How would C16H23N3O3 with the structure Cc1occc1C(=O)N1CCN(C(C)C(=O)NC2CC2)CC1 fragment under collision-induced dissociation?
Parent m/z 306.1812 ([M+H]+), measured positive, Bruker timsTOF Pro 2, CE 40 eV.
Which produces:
109.027 32% = C6H5O2+
116.025 9%
149.056 100%
178.087 62% = C10H12NO2+
229.029 9%
